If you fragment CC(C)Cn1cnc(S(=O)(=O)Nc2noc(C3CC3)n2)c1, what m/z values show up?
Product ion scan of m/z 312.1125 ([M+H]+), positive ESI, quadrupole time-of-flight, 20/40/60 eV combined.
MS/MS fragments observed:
s (> 30 %):
187.0546 [C7H11N2O2S+]; 312.1132 [C12H18N5O3S+]
m (5–30 %):
130.9918 [C3H3N2O2S+]; 189.0514
w (≤ 5 %):
84.0811; 96.0813; 123.0925 [C7H11N2+]; 205.0645
Collision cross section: 174.5
